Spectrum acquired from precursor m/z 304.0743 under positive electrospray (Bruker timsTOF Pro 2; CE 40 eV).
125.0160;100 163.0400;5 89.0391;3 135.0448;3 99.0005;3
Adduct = [M+H]+
Formula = C16H14ClNO3
Groups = ester; amide; methoxy; benzene ring; aryl chloride
Smiles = COC(=O)c1cccc(C(=O)NCc2ccccc2Cl)c1
Name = methyl 3-{[(2-chlorophenyl)methyl]carbamoyl}benzoate
